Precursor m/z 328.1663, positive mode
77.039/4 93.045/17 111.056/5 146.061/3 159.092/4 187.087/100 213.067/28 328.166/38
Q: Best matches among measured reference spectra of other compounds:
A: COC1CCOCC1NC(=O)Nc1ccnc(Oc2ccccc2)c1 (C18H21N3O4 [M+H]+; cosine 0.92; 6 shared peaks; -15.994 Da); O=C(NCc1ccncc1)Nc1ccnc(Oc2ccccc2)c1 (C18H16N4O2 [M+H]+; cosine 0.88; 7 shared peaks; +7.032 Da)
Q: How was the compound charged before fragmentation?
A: [M+H]+
Q: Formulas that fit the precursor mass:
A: C18H21N3O3 (+2.2 ppm), C16H26NO4P (-2.8 ppm), C10H25N5O5S (+4.2 ppm), C16H18FN7 (-5.3 ppm); 36 CHNOPSFCl formulas within 10 ppm
Q: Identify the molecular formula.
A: C18H21N3O3
Q: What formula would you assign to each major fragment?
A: 213.067 C12H9N2O2+, 187.087 C11H11N2O+, 159.092 C10H11N2+, 111.056 C5H7N2O+, 93.045 C5H5N2+
Q: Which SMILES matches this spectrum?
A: O=C(Nc1ccnc(Oc2ccccc2)c1)NC1CCC(O)CC1
Q: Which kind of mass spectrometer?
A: Bruker timsTOF Pro 2
Q: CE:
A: 20/40/60 eV combined
Q: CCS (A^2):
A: 187.9
